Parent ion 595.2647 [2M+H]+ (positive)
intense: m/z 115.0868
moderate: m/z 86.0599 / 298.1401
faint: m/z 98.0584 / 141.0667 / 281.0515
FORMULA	C14H17F2N3O2
GROUPS	lactam, urea, benzene ring, aryl fluoride
SMILES	O=C1CCN(C(=O)NCCc2cc(F)ccc2F)CCN1
NAME	N-[2-(2,5-difluorophenyl)ethyl]-5-oxo-1,4-diazepane-1-carboxamide
INSTRUMENT	Bruker timsTOF Pro 2
COLLISION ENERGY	40 eV
CCS	222.4
